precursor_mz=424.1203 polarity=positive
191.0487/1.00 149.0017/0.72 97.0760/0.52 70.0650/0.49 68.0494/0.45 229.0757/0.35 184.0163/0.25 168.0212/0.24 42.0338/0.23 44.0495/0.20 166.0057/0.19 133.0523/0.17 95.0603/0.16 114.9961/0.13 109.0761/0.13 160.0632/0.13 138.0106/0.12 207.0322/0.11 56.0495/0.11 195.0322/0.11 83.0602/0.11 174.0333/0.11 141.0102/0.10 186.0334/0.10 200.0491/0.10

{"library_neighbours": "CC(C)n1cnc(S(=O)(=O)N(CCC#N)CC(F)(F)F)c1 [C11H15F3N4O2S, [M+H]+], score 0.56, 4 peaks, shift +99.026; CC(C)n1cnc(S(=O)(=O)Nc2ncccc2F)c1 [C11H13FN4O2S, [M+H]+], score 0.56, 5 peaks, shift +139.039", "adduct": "[M+H]+", "candidate_formulas": "C18H22ClN5O3S (-0.4 ppm), C12H25F3N5O2PS2 (-2.2 ppm), C12H26FN3O8S2 (-3.6 ppm); 102 CHNOPSFCl formulas within 5 ppm", "formula": "C18H22ClN5O3S", "fragments": "229.0757 C8H13N4O2S+, 168.0212 C8H7ClNO+, 97.0760 C5H9N2+, 70.0650 C4H8N+, 68.0494 C4H6N+", "groups": "tertiary amine; sulfonamide; benzene ring; imidazole; aryl chloride", "smiles": "CN(C1CN(Cc2noc3ccc(Cl)cc23)C1)S(=O)(=O)c1cn(C(C)C)cn1", "instrument": "Orbitrap ID-X", "collision_energy": "60% (normalized)"}
